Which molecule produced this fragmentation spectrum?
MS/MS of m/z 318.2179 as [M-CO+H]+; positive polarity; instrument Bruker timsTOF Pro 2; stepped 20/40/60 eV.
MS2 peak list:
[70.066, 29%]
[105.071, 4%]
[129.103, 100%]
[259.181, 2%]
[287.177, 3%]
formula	C19H27N3O3
smiles	COc1ccc(C2(NC(=O)NC3CCCCNC3=O)CCCC2)cc1
